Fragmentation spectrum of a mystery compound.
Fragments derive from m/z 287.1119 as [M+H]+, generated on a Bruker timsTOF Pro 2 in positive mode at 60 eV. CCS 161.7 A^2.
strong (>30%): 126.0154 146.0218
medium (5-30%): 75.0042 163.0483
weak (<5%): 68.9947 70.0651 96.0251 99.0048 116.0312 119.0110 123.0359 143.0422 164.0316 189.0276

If [M+H]+ is correct, the neutral compound is 287.1119 - 1.0073 = 286.1046 Da.
10 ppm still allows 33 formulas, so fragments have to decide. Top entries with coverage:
C12H13F3N4O +1.7 ppm, 100%
C10H10N10O +2.5 ppm, 92%
C8H15N8O2P -3.3 ppm, 93%
C14H14N4O3 -6.9 ppm, 92%
Annotation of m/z 68.9947 as CF3+ requires C12H13F3N4O; C8H15N8O2P cannot supply it.
best_formula=C12H13F3N4O ppm_error=+1.7 rdbe=7
Consistent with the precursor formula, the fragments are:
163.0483 C6H6F3N2+, loss of C6H8N2O
146.0218 C6H3F3N+, loss of C6H11N3O
126.0154 C6H2F2N+, loss of C6H12FN3O
Bond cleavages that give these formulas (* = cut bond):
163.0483 *Nc1cc(C(F)(F)F)ccn1
146.0218 *c1cc(C(F)(F)F)ccn1
It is 3-(2-cyano-2,2-dimethylethyl)-1-[4-(trifluoromethyl)pyridin-2-yl]urea, C12H13F3N4O; SMILES string CC(C)(C#N)CNC(=O)Nc1cc(C(F)(F)F)ccn1.
